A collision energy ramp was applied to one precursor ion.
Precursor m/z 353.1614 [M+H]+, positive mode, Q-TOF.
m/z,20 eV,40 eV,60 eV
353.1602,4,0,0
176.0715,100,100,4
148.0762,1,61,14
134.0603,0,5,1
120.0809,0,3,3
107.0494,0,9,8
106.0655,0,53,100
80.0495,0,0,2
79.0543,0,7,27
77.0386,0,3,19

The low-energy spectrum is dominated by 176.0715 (C10H10NO2+), the high-energy spectrum by 106.0655 (C7H8N+).
1. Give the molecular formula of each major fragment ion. 176.0715 C10H10NO2+, 148.0762 C9H10NO+, 106.0655 C7H8N+, 77.0386 C6H5+
2. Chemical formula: C19H20N4O3
3. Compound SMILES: CC(=O)Nc1ccc(C)c(C(=O)Nc2[nH]nc(-c3ccc(C)o3)c2C)c1
